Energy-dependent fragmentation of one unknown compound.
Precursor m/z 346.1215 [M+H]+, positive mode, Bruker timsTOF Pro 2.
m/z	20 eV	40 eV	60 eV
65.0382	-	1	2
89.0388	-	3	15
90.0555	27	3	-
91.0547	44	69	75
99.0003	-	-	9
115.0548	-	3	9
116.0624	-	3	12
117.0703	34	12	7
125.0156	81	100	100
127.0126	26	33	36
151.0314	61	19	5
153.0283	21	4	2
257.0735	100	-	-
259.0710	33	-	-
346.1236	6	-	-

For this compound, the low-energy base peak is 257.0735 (C16H14ClO+) and the high-energy base peak is 125.0156 (C7H6Cl+).
So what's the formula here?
C19H20ClNO3
Structure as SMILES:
CC(NC(=O)C(Cc1ccccc1)Cc1ccc(Cl)cc1)C(=O)O
